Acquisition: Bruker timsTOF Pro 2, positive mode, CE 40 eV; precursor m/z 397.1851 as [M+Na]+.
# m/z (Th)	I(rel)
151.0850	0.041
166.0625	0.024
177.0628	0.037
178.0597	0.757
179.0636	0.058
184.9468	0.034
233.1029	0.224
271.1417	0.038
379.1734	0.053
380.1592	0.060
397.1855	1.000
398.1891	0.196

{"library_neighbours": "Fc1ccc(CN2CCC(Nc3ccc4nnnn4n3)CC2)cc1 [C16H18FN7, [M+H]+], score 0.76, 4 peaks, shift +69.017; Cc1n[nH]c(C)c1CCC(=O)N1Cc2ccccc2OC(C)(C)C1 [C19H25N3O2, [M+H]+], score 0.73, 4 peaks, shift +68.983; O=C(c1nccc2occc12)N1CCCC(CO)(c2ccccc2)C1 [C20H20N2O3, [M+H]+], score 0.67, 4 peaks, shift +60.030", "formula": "C19H26N4O4", "fragments": "380.1592 C19H23N3NaO4+; 379.1734 C19H24N4NaO3+; 271.1417 C14H20N2NaO2+; 233.1029 C11H13N4O2+; 178.0597 C6H9N3NaO2+; 177.0628 C7H10N2NaO2+; 151.0850 C6H12N2NaO+", "neutral_losses": "H3N (ammonia) to 380.1592; H2O (water) to 379.1734", "smiles": "Cc1cc(C)cc(OCC(=O)N2CCN(C(=O)C3(NC(N)=O)CC3)CC2)c1", "name": "(1-{4-[2-(3,5-dimethylphenoxy)acetyl]piperazine-1-carbonyl}cyclopropyl)urea"}
